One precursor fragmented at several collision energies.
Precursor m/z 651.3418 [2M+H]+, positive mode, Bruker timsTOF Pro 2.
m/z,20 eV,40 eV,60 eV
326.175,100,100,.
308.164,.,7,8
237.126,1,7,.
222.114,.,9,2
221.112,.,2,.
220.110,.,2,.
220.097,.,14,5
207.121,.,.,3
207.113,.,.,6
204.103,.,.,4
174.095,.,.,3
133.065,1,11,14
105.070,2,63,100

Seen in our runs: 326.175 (C20H24NO3+) tops the low-energy scan, 105.070 (C8H9+) tops the high-energy scan.
{"formula": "C20H23NO3", "smiles": "c1ccc2c(c1)CCOC2C(=O)N(CCO)Cc1ccc(C)cc1"}
